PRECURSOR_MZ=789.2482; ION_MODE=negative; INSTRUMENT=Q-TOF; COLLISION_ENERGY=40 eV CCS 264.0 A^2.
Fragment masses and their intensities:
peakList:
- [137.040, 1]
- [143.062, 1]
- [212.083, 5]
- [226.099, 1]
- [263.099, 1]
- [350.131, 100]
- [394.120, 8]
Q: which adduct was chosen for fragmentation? [2M-H]-. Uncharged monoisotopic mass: 395.1281. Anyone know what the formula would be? C21H18FN3O4. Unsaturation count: 14. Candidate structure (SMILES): C1C(c2cccc(F)c2)OCCN1C(=O)c1cc(C(=O)O)nn1-c1ccccc1.
